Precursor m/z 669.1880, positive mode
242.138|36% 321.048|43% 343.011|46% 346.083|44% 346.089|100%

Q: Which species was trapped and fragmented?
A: [2M+Na]+
Q: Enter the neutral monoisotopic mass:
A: 323.0991
Q: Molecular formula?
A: C16H18FNO3S
Q: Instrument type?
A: Bruker timsTOF Pro 2
Q: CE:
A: 40 eV
Q: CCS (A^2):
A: 233.0
